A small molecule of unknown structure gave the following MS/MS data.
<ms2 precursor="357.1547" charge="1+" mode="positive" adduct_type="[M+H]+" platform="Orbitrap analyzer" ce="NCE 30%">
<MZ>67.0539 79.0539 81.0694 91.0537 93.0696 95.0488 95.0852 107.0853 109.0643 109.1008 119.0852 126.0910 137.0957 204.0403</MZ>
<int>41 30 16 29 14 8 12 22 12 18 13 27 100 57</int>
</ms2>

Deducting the [M+H]+ adduct from the precursor gives 357.1547 - 1.0073 = 356.1474 Da.
The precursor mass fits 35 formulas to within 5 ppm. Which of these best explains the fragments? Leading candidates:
C12H21N8O3P 0.0 ppm, 100%
C13H21ClN8O2 -0.5 ppm, 100%
C18H20N4O4 -2.9 ppm, 100%
Equal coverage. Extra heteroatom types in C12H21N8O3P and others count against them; C18H20N4O4 stands (-2.9 ppm, RDBE 11).
Peak-by-peak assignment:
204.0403 C9H6N3O3+, loss of C9H15NO
137.0957 C9H13O+, loss of C9H8N4O3
126.0910 C7H12NO+, loss of C11H9N3O3
109.1008 C8H13+, loss of C10H8N4O4
107.0853 C8H11+, loss of C10H10N4O4
91.0537 C7H7+, loss of C11H14N4O4
81.0694 C6H9+, loss of C12H12N4O4
79.0539 C6H7+, loss of C12H14N4O4
67.0539 C5H7+, loss of C13H14N4O4
Substructure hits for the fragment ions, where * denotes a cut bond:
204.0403 *C(=O)c1cc(C)c2c(=O)[nH]c(=O)[nH]c2n1
137.0957 *C1C2CCOC2C12CCC2
Everything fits N(C(=O)c1cc(C)c2c(=O)[nH]c(=O)[nH]c2n1)C1C2CCOC2C12CCC2, a C18H20N4O4 molecule.
